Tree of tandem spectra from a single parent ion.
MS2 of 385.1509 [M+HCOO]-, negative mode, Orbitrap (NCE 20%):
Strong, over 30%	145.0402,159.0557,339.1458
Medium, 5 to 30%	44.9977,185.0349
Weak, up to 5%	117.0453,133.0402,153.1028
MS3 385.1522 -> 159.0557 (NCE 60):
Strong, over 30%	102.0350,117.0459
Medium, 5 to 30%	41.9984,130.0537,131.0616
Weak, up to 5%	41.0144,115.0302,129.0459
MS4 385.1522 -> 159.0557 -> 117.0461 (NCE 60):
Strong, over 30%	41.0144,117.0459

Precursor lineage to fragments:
C19H21N4O5- -(C10H14N2O4)-> C9H7N2O- -(C2H2O)-> C7H5N2-
Question: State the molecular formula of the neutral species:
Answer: C18H20N4O3
Question: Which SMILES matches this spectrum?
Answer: O=C(NC1CC1)C1CCCN1C(=O)Cn1c(=O)cnc2ccccc21
